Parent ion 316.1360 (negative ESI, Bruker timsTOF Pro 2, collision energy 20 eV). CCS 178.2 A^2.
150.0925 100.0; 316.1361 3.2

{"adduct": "[M-H]-", "neutral_mass": "317.1427", "formula": "C18H20FNO3", "name": "rac-3-{[(1R,2R,4R)-bicyclo[2.2.2]oct-5-en-2-yl]formamido}-2-(4-fluorophenyl)propanoic acid", "smiles": "O=C(O)C(CNC(=O)C1CC2C=CC1CC2)c1ccc(F)cc1"}
